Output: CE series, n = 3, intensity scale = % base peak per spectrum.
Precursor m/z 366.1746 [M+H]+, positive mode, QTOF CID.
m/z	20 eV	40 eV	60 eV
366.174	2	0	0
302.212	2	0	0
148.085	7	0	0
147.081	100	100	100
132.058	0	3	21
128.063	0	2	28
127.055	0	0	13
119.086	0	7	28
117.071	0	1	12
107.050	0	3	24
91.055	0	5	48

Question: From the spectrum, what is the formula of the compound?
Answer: C19H27NO4S
Question: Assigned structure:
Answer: CCOC1CC2(CCN(S(=O)(=O)CCc3ccc4c(c3)CCO4)C2)C1
